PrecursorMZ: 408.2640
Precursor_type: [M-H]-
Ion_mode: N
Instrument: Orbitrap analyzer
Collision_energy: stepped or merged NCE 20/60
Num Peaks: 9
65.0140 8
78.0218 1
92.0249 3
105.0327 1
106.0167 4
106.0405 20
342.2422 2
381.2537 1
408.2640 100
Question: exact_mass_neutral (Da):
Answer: 409.2729
Question: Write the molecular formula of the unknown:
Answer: C25H35N3O2
Question: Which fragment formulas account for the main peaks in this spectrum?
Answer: 106.0405 C5H4N3-, 106.0167 C5H2N2O-, 65.0140 C3HN2-
Question: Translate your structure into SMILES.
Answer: CC1(O)CCC2C(CCC3C2CCC2(C)C(C(=O)Cn4cc(C#N)cn4)CCC32)C1
Question: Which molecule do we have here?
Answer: Zuranolone
